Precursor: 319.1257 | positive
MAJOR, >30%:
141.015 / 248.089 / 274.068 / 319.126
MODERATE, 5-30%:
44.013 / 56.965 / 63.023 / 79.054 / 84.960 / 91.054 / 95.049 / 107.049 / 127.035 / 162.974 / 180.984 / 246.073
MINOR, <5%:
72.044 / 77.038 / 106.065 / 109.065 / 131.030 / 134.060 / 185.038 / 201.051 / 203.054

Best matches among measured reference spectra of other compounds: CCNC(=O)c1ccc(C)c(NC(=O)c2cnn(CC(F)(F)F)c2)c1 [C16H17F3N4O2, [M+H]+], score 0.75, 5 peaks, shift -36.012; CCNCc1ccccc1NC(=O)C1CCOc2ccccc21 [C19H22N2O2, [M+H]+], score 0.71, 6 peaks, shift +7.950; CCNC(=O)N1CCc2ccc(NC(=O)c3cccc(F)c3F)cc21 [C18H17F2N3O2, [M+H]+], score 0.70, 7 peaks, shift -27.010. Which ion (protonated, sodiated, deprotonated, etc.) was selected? [M+H]+. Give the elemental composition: C17H16F2N2O2. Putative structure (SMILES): CCNC(=O)c1ccc(C)c(NC(=O)c2cccc(F)c2F)c1. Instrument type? Orbitrap ID-X, MSn scans merged into one pseudo-MS2. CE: NCE 20/30/40/60 merged.
